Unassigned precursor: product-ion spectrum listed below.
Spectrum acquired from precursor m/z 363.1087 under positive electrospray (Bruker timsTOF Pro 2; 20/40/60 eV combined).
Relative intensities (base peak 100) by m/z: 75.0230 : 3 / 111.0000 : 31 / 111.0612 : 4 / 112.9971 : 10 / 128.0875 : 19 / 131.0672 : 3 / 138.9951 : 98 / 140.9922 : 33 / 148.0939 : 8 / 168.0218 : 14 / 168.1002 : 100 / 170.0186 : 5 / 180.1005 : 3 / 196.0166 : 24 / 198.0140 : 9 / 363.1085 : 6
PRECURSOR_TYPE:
[M+H]+
What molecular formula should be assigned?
C16H18ClF3N2O2
Inferred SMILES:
CC1(C)C(C(F)(F)F)CCN1C(=O)CNC(=O)c1cccc(Cl)c1
